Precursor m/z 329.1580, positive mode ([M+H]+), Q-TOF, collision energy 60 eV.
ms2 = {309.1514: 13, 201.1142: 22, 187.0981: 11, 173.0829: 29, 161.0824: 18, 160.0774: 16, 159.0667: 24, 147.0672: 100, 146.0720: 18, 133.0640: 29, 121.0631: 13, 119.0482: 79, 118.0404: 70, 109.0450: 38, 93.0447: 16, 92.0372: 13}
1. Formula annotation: C18H18F2N4
2. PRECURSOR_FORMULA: C18H19F2N4+
3. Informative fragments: 109.0450 = fluorobenzyl
4. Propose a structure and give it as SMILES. Fc1ccccc1C(F)C1CCN(c2ncnc3[nH]ccc23)CC1
